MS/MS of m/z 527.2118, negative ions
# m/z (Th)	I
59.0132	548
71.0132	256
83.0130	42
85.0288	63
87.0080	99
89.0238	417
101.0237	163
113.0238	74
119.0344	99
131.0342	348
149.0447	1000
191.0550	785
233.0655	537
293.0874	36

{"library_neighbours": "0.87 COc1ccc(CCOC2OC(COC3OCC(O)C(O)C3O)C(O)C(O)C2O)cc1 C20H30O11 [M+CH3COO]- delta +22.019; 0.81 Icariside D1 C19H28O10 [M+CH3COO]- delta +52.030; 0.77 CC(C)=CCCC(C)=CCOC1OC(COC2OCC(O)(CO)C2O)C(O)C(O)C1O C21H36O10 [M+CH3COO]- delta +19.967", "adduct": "[M-H]-", "neutral_mass": "528.2207", "formula": "C25H36O12", "rdbe": "8", "groups": "alcohol; glycoside; alkyne", "smiles": "OC1C(O)COC(OC2C(OC(CCO)CCC=CC#CC#CC=CCO)OC(CO)C(O)C2O)C1O", "name": "Coreoside b", "instrument": "Orbitrap ID-X", "collision_energy": "stepped or merged NCE 20/30/60"}
